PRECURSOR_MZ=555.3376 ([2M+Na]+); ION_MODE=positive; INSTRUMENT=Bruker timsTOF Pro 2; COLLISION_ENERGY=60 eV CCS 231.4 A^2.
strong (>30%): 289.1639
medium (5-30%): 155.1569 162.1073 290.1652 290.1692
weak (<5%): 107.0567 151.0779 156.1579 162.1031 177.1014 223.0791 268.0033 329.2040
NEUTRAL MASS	266.1743
FORMULA	C13H22N4O2
FRAGMENTS	289.1639 C13H22N4NaO2+; 177.1014 C10H13N2O+; 162.1031 C9H12N3+
SMILES	Cc1nnc(CN2CCCNC(=O)C2CC(C)C)o1
